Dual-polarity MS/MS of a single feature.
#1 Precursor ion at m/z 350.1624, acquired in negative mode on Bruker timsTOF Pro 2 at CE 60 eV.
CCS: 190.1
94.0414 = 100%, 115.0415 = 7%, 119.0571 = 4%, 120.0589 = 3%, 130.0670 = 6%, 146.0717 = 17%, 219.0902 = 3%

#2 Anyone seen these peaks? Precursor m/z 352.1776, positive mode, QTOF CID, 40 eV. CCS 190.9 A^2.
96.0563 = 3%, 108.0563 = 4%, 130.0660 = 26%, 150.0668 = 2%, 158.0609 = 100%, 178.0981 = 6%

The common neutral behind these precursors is 351.1697 from 350.1624 as [M-H]-; 351.1703 from 352.1776 as [M+H]+.
- Give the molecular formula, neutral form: C19H21N5O2
- Main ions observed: from the [M-H]- precursor, 219.0902 C10H11N4O2-; 146.0717 C8H8N3-; 130.0670 C9H8N-; 115.0415 C8H5N-; 94.0414 C4H4N3-
- Resolved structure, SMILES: Cn1ccc2c(C(=O)NC3CCOCC3Nc3ccncn3)cccc21
